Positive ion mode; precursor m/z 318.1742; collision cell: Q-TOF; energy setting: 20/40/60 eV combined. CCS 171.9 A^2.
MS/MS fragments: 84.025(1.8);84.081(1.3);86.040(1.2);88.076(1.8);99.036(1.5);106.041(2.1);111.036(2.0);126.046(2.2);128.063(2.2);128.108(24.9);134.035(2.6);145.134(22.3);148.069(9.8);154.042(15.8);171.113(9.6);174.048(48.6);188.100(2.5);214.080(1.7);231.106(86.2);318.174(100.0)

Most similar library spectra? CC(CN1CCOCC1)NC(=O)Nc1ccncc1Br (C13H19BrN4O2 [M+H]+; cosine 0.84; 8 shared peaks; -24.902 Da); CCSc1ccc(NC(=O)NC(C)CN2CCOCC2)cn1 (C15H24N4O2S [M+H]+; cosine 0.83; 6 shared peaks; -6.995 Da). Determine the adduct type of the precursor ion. [M+H]+. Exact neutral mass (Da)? 317.1663. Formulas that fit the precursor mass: C13H21F2N5O2 (+1.9 ppm), C12H26ClF2N3O2 (-3.9 ppm), C11H20F5N5 (+9.6 ppm); 23 CHNOPSFCl formulas within 10 ppm. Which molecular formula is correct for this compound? C13H21F2N5O2. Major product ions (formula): 231.106 C9H13F2N4O+; 174.048 C6H6F2N3O+; 171.113 C8H15N2O2+; 148.069 C5H8F2N3+; 145.134 C7H17N2O+; 128.108 C7H14NO+. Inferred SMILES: CC(CNC(=O)Nc1ccn(CC(F)F)n1)N1CCOCC1.
